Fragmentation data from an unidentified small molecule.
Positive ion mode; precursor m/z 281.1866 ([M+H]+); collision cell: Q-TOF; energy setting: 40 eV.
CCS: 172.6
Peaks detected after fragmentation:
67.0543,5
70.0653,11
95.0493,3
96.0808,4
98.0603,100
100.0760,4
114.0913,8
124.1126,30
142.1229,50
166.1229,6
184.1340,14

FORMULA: C15H24N2O3
SMILES: C1(CC(=O)N2CC(C)OC3(CCC3)C2)CCCC(=O)N1
